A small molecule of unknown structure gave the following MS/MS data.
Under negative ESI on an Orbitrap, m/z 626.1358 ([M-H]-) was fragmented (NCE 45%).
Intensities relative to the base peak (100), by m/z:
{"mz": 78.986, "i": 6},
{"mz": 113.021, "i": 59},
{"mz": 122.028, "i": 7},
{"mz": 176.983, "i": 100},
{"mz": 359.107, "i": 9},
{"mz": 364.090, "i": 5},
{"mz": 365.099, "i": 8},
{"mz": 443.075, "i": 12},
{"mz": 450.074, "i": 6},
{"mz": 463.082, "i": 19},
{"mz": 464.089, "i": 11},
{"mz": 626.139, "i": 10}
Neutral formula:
C29H27F2N5O5S2
Putative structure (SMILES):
COc1ncc(-c2ccc3nccc(C#CCN4CCN(S(C)(=O)=O)CC4)c3c2)cc1NS(=O)(=O)c1ccc(F)cc1F
